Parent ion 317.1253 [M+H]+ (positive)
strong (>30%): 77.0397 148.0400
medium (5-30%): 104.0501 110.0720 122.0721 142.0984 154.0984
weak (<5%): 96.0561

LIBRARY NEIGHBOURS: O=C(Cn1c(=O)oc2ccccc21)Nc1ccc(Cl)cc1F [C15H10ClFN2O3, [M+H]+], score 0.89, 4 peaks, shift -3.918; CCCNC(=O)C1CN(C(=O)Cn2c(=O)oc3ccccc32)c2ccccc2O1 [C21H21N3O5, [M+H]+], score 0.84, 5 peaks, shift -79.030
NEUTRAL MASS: 316.1172
FORMULA: C15H16N4O4
DIAGNOSTIC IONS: 77.0397 = phenyl
RDBE: 10
SMILES: COCCn1ccc(NC(=O)Cn2c(=O)oc3ccccc32)n1
INSTRUMENT: Bruker timsTOF Pro 2
COLLISION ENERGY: 40 eV
CCS: 172.9
